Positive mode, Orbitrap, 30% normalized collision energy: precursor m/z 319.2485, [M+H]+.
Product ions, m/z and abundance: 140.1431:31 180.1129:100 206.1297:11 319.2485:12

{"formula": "C18H30N4O", "groups": "urea; piperidine; pyrazole", "smiles": "CC1CCN(C(=O)Nc2cc(C(C)(C)C)nn2C)CC12CCC2"}
